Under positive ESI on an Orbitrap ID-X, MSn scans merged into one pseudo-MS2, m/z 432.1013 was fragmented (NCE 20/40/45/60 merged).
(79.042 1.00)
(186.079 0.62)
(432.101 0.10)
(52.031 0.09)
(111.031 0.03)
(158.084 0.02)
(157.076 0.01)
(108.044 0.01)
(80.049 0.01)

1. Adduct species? [M+H]+
2. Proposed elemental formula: C23H17N3O4S
3. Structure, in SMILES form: CN1C(=O)c2cccc3c(S(=O)(=O)Nc4ccc(Oc5ccncc5)cc4)ccc1c23
